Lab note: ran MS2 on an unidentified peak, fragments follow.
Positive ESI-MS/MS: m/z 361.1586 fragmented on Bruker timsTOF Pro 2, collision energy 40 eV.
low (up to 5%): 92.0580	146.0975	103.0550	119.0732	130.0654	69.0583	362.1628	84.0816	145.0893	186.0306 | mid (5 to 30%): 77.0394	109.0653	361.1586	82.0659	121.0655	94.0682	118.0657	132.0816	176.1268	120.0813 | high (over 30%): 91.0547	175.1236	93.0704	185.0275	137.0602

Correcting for [M+H]+, the parent compound comes out at 361.1586 - 1.0073 = 360.1513 Da.
Q: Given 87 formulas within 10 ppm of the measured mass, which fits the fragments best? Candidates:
C12H24N8OS2 -0.3 ppm, 99%
C19H24N2O3S +1.6 ppm, 99%
C16H25FN2O4S -1.6 ppm, 99%
C14H19F3N6O2 -2.3 ppm, 99%
Fragment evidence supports C19H24N2O3S and C12H24N8OS2 equally; accepted formula C19H24N2O3S at +1.6 ppm with RDBE 9.
Formulas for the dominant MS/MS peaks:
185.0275 C8H9O3S+, loss of C11H16N2
175.1236 C11H15N2+, loss of C8H10O3S
93.0704 C7H9+, loss of C12H16N2O3S
91.0547 C7H7+, loss of C12H18N2O3S
77.0394 C6H5+, loss of C13H20N2O3S; phenyl
Substructures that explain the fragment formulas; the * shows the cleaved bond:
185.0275 *S(=O)(=O)c1cc(C)ccc1OC
175.1236 *N1CCC(Cc2cccnc2)CC1
93.0704 *c1ccc(C)cc1*
91.0547 *c1ccc(C)cc1*
Final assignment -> 3-{[1-(2-methoxy-5-methylbenzenesulfonyl)piperidin-4-yl]methyl}pyridine, C19H24N2O3S, COc1ccc(C)cc1S(=O)(=O)N1CCC(Cc2cccnc2)CC1
